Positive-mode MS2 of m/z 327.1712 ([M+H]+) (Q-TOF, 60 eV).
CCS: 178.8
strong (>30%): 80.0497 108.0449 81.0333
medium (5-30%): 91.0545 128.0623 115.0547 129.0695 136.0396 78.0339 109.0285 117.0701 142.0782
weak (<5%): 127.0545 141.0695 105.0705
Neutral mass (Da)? 326.1630. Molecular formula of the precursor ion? C19H23N2O3+. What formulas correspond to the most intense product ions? 108.0449 C6H6NO+, 81.0333 C5H5O+, 80.0497 C5H6N+. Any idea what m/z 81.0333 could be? C5H5O+. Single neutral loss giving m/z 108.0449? C13H17NO2. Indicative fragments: 91.0545 = benzyl/tropylium. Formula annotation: C19H22N2O3. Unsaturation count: 10. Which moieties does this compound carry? amide; alcohol; benzene ring; piperidine. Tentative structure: O=C(c1ocnc1C1CC1)N1CCC(c2ccccc2)C(CO)C1.
